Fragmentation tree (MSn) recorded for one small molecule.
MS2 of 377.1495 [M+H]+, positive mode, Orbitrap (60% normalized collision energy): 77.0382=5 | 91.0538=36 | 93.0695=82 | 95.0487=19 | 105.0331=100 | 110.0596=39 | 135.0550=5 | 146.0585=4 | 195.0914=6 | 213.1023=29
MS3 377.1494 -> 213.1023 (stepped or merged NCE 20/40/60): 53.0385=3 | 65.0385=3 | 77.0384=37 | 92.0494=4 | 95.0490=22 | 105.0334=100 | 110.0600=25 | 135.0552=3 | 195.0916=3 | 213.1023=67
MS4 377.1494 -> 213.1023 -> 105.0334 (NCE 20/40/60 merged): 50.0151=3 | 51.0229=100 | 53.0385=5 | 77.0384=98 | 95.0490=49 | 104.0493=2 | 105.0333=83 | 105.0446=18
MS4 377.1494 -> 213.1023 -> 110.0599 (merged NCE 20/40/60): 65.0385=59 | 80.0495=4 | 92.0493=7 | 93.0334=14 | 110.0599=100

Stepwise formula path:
C22H21N2O4+ -(C9H8O3)-> C13H13N2O+ -(C6H8N2)-> C7H5O+
formula	C22H20N2O4
smiles	O=C(Nc1cccc(NC(=O)C2C3CC4OC(=O)C2C4C3)c1)c1ccccc1
